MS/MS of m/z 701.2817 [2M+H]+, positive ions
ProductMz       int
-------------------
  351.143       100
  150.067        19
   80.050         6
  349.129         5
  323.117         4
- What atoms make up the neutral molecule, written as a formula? C17H17F3N4O
- Precursor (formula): C34H35F6N8O2+
- Output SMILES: O=C(c1[nH]nc2c1CNCC2)N1CCc2cc(C(F)(F)F)ccc2C1
- Which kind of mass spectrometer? Bruker timsTOF Pro 2
- Collision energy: stepped 20/40/60 eV
- CCS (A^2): 250.7
